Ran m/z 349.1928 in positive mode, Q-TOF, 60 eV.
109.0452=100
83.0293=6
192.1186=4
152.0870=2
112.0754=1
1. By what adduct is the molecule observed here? [M+H]+
2. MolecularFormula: C19H25FN2O3
3. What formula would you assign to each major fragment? 192.1186 C12H15FN+, 109.0452 C7H6F+
4. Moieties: carboxylic acid; amide; tertiary amine; benzene ring; piperidine; aryl fluoride
5. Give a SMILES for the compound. O=C(O)C1CCN(C(=O)C2CCCN(Cc3cccc(F)c3)C2)CC1
6. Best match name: 1-{1-[(3-fluorophenyl)methyl]piperidine-3-carbonyl}piperidine-4-carboxylic acid
